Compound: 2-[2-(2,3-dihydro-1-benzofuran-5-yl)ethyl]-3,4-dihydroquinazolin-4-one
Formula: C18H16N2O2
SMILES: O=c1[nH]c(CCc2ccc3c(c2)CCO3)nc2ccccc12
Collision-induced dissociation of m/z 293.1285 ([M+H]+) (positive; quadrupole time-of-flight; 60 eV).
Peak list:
77.0385 42
79.0541 39
91.0547 2
103.0545 31
105.0700 48
115.0545 6
118.0413 2
133.0652 100
CCS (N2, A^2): 166.1
